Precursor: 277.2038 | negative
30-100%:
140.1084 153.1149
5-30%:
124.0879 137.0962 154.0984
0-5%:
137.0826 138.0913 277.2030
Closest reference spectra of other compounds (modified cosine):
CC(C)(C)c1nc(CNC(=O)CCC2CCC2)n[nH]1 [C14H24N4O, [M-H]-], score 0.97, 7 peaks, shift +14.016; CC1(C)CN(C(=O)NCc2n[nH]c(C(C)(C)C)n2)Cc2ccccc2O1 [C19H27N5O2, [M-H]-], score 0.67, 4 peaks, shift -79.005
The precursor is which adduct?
[M-H]-
Determine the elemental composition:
C15H26N4O
Which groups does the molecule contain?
amide
Suggested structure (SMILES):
C(=O)(CC(C)(C)C1CC1)NCc1n[nH]c(C(C)(C)C)n1
MS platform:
Bruker timsTOF Pro 2
Which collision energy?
40 eV
Collision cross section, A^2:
178.2
